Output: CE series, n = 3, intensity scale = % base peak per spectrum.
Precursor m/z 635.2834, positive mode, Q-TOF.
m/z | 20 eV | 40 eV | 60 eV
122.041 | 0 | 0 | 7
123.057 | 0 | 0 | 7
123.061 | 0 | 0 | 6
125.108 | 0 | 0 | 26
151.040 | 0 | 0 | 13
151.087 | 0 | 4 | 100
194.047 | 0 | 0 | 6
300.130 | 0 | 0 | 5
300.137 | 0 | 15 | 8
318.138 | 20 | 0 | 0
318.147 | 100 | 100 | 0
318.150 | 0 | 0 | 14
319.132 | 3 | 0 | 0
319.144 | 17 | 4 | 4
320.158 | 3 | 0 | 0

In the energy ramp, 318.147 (C16H20N3O4+) starts as the base peak and 151.087 (C8H11N2O+) ends as it.
ADDUCT	[2M+H]+
FRAGMENTS	318.147 C16H20N3O4+; 151.087 C8H11N2O+; 151.040 C8H7O3+; 125.108 C7H13N2+
FORMULA	C16H19N3O4
SMILES	CCn1nc(C)c(C(=O)Nc2ccc(C(=O)O)c(OC)c2)c1C
NAME	4-(1-ethyl-3,5-dimethyl-1H-pyrazole-4-amido)-2-methoxybenzoic acid
